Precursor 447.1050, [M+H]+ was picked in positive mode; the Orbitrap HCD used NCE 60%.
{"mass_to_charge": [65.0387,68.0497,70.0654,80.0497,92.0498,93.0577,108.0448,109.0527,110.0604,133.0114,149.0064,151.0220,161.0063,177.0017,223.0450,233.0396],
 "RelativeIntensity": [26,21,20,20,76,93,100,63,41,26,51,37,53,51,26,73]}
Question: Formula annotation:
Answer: C21H22N2O5S2
Question: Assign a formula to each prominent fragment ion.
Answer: 177.0017 C9H5O2S+, 161.0063 C9H5OS+, 149.0064 C8H5OS+, 110.0604 C6H8NO+, 109.0527 C6H7NO+, 108.0448 C6H6NO+, 93.0577 C6H7N+, 92.0498 C6H6N+
Question: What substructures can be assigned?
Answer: ester; sulfonamide; benzene ring; pyridine; pyrrolidine; thiophene
Question: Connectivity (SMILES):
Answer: CCOC(=O)c1cc2cc(S(=O)(=O)N3CCC(OCc4ccncc4)C3)ccc2s1
